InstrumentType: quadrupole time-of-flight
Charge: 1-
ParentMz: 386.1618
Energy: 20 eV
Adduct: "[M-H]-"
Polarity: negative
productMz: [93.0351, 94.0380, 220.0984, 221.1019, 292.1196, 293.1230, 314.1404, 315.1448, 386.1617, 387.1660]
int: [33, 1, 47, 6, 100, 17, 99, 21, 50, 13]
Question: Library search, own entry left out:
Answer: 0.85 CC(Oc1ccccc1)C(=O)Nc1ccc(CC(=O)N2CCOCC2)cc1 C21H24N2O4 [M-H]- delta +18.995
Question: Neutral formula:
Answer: C21H25NO6
Question: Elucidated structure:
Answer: Cc1oc(C(=O)N(CCC(=O)O)C2CCOCC2)cc1COc1ccccc1
